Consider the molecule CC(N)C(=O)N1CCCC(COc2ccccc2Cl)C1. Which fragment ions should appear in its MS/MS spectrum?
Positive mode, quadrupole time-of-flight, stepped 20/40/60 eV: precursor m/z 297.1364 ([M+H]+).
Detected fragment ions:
above 30% of base peak: 226.100. 5-30%: 98.097, 297.137. below 5%: 70.065, 84.081, 224.084.
